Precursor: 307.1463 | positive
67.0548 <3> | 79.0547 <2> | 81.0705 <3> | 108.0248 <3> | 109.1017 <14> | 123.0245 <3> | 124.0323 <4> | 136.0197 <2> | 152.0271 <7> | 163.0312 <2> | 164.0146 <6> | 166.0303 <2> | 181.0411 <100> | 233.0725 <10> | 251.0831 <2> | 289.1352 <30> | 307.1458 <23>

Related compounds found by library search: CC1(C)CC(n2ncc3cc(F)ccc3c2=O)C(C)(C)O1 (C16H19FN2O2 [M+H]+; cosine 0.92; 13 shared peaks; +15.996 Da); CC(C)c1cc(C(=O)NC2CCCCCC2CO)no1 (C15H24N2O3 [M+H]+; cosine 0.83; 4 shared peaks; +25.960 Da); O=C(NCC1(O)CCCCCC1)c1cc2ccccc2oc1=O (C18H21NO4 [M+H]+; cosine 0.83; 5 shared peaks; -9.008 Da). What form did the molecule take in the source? [M+H]+. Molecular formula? C16H19FN2O3. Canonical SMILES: CC1(C)CC(n2ncc3c(O)ccc(F)c3c2=O)C(C)(C)O1. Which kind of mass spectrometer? Bruker timsTOF Pro 2. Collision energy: 20/40/60 eV combined. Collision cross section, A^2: 168.5.
